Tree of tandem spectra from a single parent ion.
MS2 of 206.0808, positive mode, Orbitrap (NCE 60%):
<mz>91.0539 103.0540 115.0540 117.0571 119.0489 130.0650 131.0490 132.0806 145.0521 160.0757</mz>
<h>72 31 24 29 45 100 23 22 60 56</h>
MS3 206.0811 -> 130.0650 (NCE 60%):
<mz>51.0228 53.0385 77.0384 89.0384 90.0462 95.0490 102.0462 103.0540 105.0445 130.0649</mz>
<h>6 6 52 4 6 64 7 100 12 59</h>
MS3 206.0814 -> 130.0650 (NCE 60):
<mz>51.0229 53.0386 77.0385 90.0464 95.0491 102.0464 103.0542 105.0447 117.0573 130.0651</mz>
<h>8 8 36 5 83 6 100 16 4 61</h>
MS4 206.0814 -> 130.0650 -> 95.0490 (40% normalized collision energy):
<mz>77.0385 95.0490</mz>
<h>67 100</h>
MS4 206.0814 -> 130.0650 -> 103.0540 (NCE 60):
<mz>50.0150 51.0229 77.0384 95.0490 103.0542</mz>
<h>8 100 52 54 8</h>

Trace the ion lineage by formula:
C11H12NO3+ -(C2H4O3)-> C9H8N+ -(CHN)-> C8H7+
- State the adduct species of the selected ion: [M+H]+
- Formula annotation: C11H11NO3
- Connectivity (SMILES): O=C(O)CN1CCc2ccccc2C1=O
